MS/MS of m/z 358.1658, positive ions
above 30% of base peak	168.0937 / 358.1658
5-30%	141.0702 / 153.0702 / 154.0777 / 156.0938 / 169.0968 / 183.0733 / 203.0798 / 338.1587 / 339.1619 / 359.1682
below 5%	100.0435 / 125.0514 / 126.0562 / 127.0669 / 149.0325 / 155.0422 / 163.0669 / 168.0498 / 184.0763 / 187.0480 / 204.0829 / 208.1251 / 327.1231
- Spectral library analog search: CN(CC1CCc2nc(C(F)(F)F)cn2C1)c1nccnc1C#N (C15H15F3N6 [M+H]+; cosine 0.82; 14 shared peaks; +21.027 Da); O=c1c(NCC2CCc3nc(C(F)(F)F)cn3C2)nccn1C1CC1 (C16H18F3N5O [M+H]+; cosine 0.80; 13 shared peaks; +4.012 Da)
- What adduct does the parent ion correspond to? [M+H]+
- Formula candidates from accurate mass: C21H19N5O (-1.2 ppm), C16H19F4N5 (+2.4 ppm), C18H20FN5O2 (-4.4 ppm), C15H29F2NO2S2 (-6.3 ppm); 55 CHNOPSFCl formulas within 10 ppm
- Based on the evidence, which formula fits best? C16H19F4N5
- Which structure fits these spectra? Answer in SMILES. CCc1ncnc(N(C)CC2CCc3nc(C(F)(F)F)cn3C2)c1F
- MS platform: Bruker timsTOF Pro 2
- Which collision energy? 20/40/60 eV combined
- CCS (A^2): 168.2
